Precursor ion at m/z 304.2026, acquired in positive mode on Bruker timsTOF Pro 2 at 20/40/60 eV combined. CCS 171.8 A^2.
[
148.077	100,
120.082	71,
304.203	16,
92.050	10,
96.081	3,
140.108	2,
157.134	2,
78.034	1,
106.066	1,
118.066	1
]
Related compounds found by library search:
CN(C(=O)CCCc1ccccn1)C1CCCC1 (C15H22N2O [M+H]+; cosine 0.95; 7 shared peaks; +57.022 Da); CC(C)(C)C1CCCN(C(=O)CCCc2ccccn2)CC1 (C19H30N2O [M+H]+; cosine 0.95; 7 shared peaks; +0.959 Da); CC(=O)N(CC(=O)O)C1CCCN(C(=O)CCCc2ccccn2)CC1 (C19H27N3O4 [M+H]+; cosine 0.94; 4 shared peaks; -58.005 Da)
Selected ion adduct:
[M+H]+
Formulas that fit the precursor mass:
C17H25N3O2 (+2.1 ppm), C15H30NO3P (-3.3 ppm), C16H30ClNO2 (-3.9 ppm), C14H29N3O2S (-9.0 ppm), C12H23F2N7 (-9.8 ppm); 10 CHNOPSFCl formulas within 10 ppm
Which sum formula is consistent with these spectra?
C17H25N3O2
What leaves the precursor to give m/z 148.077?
C8H16N2O
Suggested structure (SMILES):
NC(=O)CCC1CCCN(C(=O)CCCc2ccccn2)C1
